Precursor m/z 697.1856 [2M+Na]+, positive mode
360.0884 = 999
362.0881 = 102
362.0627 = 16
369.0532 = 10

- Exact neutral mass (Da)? 337.0984
- From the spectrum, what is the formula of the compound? C16H19NO5S
- Instrument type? Bruker timsTOF Pro 2
- Energy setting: 20 eV
- CCS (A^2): 251.7
